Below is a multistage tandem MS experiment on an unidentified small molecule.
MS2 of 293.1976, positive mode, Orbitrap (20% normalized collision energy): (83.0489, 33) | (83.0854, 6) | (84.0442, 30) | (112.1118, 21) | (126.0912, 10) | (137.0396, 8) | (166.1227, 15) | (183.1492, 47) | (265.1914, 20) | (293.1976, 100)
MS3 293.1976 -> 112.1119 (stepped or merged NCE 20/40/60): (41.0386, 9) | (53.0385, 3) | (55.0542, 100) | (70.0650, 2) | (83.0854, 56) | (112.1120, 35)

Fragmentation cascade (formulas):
C15H25N4O2+ -(C8H11N3O2)-> C7H14N+
Question: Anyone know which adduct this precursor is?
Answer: [M+H]+
Question: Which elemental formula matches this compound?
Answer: C15H24N4O2
Question: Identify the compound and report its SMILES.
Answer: O=C1C(n2cc(CCCO)nn2)CCN1C1CCCCC1
